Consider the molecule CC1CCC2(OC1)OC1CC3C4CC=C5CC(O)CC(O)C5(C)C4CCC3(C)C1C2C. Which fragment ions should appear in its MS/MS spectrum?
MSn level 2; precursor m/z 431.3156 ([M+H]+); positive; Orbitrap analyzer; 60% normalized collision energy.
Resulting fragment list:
strong (>30%): 69.0695 [C5H9+] 93.0694 [C7H9+] 95.0853 [C7H11+] 121.0645 [C8H9O+] 139.0749 [C8H11O2+] 145.1011 [C11H13+] 157.1008 [C12H13+] 195.1166 [C15H15+]
medium (5-30%): 251.1792 [C19H23+]
